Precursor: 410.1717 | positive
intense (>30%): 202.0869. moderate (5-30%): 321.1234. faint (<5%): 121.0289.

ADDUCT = [M+H]+
FORMULA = C22H23N3O5
FRAGMENTS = 321.1234 C19H17N2O3+, 202.0869 C12H12NO2+
SMILES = C(=O)(Nc1ccc(C(=O)NCC(=O)OC)cc1)c1ccc(N2CCCCC2=O)cc1
INSTRUMENT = Bruker timsTOF Pro 2
COLLISION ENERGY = 40 eV
CCS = 197.3
